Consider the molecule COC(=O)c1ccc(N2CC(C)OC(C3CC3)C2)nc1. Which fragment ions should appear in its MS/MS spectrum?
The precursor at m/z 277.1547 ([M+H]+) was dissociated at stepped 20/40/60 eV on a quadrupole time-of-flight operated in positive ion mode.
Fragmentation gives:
277.156=1.00 <C15H21N2O3+>
259.145=0.06 <C15H19N2O2+>
221.093=0.05 <C11H13N2O3+>
203.082=0.05 <C11H11N2O2+>
193.098=0.59 <C10H13N2O2+>
177.066=0.15 <C9H9N2O2+>
165.066=0.07 <C8H9N2O2+>
153.066=0.06 <C7H9N2O2+>
136.040=0.09 <C7H6NO2+>
133.077=0.06 <C8H9N2+>
121.040=0.13 <C6H5N2O+>
CCS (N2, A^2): 170.0
